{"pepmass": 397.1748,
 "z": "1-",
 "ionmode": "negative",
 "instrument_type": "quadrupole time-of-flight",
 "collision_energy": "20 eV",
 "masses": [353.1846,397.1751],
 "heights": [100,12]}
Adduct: [M-H]-
Neutral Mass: 398.1817
Formula: C20H25F3N2O3
Fragments: 353.1846 C19H24F3N2O-
Smiles: CN1CCCC(CNC(=O)C2(C(=O)O)CCC2)C1c1ccc(C(F)(F)F)cc1
Name: 1-[({1-methyl-2-[4-(trifluoromethyl)phenyl]piperidin-3-yl}methyl)carbamoyl]cyclobutane-1-carboxylic acid
